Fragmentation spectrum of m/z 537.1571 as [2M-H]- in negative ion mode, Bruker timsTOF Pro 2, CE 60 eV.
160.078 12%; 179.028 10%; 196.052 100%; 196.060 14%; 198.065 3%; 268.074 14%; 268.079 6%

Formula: C13H16ClNO3
Precursor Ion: C26H31Cl2N2O6-
Groups: carboxylic acid, amide, benzene ring, aryl chloride
Smiles: c1ccc(Cl)cc1CC(C)C(=O)NCCC(=O)O
